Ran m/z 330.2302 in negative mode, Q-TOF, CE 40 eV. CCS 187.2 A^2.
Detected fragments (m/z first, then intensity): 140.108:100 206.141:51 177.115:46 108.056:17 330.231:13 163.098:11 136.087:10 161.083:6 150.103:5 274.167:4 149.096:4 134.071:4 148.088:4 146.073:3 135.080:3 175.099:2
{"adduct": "[M-H]-", "formula": "C18H29N5O", "smiles": "Cc1nnc(C2CN(C)CC23CN(C(=O)CC2CC(C)(C)C2)C3)[nH]1"}
